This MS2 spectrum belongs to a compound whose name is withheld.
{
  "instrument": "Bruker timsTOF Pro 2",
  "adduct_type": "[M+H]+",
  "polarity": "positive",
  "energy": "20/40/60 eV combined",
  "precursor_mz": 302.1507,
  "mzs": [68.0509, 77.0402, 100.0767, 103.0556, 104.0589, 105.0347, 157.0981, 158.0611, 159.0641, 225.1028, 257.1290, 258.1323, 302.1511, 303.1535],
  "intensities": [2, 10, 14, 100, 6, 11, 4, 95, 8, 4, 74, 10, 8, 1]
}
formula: C16H19N3O3
smiles: COC1CC(C(N)=O)N(Cc2ncc(-c3ccccc3)o2)C1
